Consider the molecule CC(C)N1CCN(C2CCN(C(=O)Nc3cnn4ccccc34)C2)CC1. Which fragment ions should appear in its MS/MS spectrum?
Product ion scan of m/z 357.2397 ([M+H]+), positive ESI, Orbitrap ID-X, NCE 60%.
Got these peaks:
Product m/z;rel_int (%)
56.0494;16
70.0650;100
87.0916;26
97.0760;27
127.1104;30
129.1387;19
132.0557;32
160.0507;97
